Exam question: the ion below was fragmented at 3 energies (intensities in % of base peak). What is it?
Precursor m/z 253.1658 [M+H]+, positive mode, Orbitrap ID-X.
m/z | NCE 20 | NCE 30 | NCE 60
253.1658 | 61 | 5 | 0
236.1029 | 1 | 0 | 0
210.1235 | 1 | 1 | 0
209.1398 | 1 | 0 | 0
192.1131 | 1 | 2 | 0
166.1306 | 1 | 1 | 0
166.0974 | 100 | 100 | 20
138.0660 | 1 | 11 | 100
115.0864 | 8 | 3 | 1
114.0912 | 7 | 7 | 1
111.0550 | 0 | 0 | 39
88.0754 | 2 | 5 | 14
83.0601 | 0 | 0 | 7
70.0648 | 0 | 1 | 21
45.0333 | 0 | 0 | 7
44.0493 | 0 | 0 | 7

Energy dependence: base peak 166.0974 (C8H12N3O+) at low CE -> 138.0660 (C6H8N3O+) at high CE.
Q: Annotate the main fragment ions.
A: 166.0974 C8H12N3O+, 138.0660 C6H8N3O+, 111.0550 C5H7N2O+, 88.0754 C4H10NO+, 70.0648 C4H8N+
Q: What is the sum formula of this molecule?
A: C12H20N4O2
Q: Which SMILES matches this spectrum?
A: CCn1ccnc(N2CCN(CCO)CC2)c1=O
